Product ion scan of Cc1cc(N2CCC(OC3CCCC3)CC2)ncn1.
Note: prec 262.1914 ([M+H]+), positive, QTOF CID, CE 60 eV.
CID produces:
# S (30-100%)
122.0715
# M (5-30%)
194.1294 95.0604 176.1188 94.0525
# W (0-5%)
110.0714 136.0872 109.0761 109.0637
Ion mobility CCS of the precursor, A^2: 167.6
